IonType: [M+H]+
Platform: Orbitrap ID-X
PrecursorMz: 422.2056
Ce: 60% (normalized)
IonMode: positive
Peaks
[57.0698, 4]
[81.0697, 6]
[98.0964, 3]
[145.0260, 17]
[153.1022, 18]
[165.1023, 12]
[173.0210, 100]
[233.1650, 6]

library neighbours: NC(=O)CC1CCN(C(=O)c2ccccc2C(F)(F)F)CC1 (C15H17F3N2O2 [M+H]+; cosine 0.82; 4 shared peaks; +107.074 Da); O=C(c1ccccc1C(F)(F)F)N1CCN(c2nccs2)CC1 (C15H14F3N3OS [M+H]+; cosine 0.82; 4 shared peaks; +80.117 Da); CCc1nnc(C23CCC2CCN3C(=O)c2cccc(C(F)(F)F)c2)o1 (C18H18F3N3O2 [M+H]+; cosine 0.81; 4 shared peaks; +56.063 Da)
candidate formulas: C23H30F2NO2P (+0.2 ppm), C22H26F3N3O2 (+1.5 ppm), C21H37Cl2NOS (+2.5 ppm), C21H31ClF3NO2 (-2.9 ppm), C25H25F2N3O (+4.2 ppm); 52 CHNOPSFCl formulas within 5 ppm
formula: C22H26F3N3O2
precursor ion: C22H27F3N3O2+
fragments: 173.0210 C8H4F3O+, 165.1023 C9H13N2O+, 153.1022 C8H13N2O+, 145.0260 C7H4F3+, 81.0697 C6H9+
smiles: CC(C)(C)c1ccc(=O)n(CC2CCN(C(=O)c3ccccc3C(F)(F)F)CC2)n1
name: 6-tert-butyl-2-({1-[2-(trifluoromethyl)benzoyl]piperidin-4-yl}methyl)-2,3-dihydropyridazin-3-one
